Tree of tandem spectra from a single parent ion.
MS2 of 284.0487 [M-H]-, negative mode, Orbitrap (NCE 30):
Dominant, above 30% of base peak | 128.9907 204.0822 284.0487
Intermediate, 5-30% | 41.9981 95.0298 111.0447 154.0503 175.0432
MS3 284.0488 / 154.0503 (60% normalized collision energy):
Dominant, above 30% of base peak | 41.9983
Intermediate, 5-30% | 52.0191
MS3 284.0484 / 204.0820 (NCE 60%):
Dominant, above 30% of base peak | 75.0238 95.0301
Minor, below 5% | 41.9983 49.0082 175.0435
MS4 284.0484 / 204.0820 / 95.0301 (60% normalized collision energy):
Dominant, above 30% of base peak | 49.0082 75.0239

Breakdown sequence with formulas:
C13H12ClFNO3-, minus C6H4ClF gives C7H8NO3-
C13H12ClFNO3-, minus CHClO2 gives C12H11FNO-, minus C6H7NO gives C6H4F-
1. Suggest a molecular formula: C13H13ClFNO3
2. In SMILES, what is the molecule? O=C(NC1(C(=O)O)CCCC1)c1cccc(F)c1Cl
